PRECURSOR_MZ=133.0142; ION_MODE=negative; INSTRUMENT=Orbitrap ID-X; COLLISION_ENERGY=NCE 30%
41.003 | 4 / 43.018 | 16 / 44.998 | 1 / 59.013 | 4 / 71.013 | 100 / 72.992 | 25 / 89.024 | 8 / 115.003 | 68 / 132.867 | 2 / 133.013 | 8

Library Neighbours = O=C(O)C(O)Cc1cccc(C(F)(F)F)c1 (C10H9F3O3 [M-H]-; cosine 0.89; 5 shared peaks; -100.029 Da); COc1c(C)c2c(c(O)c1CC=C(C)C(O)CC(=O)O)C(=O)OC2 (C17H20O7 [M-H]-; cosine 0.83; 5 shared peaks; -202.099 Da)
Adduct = [M-H]-
Neutral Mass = 134.0215
Candidate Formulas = C4H6O5 (-0.3 ppm)
Formula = C4H6O5
Fragments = 115.003 C4H3O4-, 89.024 C3H5O3-, 72.992 C2HO3-, 71.013 C3H3O2-, 59.013 C2H3O2-, 43.018 C2H3O-, 41.003 C2HO-
Neutral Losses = H2O (water) to 115.003; CO2 (carbon dioxide) to 89.024; C2H4O2 (acetic acid) to 72.992
Class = Beta hydroxy acids and derivatives
Smiles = C(O)(CC(=O)O)C(=O)O
Name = malic acid
